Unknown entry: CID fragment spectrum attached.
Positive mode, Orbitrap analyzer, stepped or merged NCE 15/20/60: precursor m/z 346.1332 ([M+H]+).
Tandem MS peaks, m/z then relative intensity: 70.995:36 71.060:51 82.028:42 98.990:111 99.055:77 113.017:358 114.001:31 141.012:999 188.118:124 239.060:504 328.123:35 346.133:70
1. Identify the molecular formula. C16H19N5O2S
2. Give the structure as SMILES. CC(CC(=O)Nc1ccccc1C)=NNC(=O)Cc1csc(N)n1
3. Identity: (3E)-3-{2-[(2-amino-1,3-thiazol-4-yl)acetyl]hydrazinylidene}-N-(2-methylphenyl)butanamide
